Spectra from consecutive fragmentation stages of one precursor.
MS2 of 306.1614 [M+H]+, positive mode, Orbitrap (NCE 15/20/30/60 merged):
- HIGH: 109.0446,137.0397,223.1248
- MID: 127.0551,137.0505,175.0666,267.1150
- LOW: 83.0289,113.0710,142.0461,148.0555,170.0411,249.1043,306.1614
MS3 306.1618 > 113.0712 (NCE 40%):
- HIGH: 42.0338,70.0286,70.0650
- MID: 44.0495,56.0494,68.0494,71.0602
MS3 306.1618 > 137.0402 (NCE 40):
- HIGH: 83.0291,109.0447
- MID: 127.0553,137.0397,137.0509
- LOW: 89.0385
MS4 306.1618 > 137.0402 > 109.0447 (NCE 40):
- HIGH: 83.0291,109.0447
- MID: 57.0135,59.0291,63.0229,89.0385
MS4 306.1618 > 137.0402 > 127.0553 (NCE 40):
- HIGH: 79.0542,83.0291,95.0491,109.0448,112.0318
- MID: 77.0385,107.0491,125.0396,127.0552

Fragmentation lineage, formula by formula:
C16H21FN3O2+ -(C11H12FNO)-> C5H9N2O+
C16H21FN3O2+ -(C8H15N3O)-> C8H6FO+ -(CO)-> C7H6F+
- Which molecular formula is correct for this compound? C16H20FN3O2
- Molecular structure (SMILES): C1CC1NC(=O)N1CCN(C(=O)c2ccc(C)c(F)c2)CC1
- Identified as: N-cyclopropyl-4-(3-fluoro-4-methylbenzoyl)piperazine-1-carboxamide
